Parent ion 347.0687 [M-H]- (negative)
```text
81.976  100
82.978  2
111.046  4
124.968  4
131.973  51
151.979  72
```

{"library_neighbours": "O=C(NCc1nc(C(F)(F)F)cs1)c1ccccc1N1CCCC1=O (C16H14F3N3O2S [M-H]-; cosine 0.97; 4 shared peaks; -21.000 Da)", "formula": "C14H15F3N2O3S", "fragments": "151.979 C4HF3NS-; 131.973 C4F2NS-; 81.976 C3NS-", "smiles": "CCC(NC(=O)c1ccc(COC)o1)c1nc(C(F)(F)F)cs1", "instrument": "Bruker timsTOF Pro 2", "collision_energy": "40 eV", "ccs": "179.3"}
